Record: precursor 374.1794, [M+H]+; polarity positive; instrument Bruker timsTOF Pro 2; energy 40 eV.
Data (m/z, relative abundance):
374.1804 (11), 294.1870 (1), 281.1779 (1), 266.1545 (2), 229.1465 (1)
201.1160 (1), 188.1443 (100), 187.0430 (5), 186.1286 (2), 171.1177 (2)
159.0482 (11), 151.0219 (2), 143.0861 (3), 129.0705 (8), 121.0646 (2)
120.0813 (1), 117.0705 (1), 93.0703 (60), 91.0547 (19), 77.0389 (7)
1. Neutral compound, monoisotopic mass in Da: 373.1712
2. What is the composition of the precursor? C21H28NO3S+
3. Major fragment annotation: 188.1443 C13H18N+, 93.0703 C7H9+, 91.0547 C7H7+
4. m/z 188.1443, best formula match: C13H18N+
5. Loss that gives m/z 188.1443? C8H10O3S
6. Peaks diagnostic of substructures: 91.0547 = benzyl/tropylium; 77.0389 = phenyl
7. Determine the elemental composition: C21H27NO3S
8. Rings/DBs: 9
9. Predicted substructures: amide; benzene ring; pyrrolidine
10. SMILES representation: O=C(C1CC12CCS(=O)(=O)CC2)N1CC(c2ccccc2)C2(CCC2)C1
